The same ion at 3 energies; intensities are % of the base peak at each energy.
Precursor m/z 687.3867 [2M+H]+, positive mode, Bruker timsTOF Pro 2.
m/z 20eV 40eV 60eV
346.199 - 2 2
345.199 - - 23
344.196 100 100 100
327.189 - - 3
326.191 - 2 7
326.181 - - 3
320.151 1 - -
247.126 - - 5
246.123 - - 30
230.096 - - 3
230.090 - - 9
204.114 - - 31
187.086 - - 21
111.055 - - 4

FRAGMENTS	344.196 C19H26N3O3+, 246.123 C13H16N3O2+, 204.114 C11H14N3O+, 187.086 C11H11N2O+
FORMULA	C19H25N3O3
SMILES	Cn1c(CNC(=O)CC2(O)CCCCC2)cc(=O)n1-c1ccccc1
